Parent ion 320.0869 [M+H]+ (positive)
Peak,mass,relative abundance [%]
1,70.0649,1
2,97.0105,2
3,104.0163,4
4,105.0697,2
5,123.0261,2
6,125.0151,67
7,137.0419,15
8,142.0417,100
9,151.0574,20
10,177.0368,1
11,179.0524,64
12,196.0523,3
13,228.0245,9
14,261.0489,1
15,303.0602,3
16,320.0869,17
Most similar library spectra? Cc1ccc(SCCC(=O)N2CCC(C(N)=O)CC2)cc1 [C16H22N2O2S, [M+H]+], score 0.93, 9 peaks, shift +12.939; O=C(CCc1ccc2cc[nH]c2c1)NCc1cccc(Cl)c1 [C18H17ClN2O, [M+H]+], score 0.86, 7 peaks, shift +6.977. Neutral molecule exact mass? 319.0798. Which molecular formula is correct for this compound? C17H18ClNOS. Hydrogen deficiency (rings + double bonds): 9. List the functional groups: amide; thioether; benzene ring; aryl chloride. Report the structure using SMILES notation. Cc1ccc(SCCC(=O)NCc2ccccc2Cl)cc1. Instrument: Orbitrap ID-X. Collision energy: 20% (normalized).
